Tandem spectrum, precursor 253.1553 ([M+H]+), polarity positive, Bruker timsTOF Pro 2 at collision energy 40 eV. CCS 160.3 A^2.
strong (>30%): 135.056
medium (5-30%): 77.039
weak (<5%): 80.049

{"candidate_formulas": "C10H21FN2O4 (-2.0 ppm), C13H20N2O3 (+2.5 ppm), C11H25O4P (-4.1 ppm); 10 CHNOPSFCl formulas within 10 ppm", "formula": "C13H20N2O3", "fragments": "135.056 C7H7N2O+", "smiles": "CC(C)(C)n1nc(C(=O)OCCO)cc1C1CC1"}
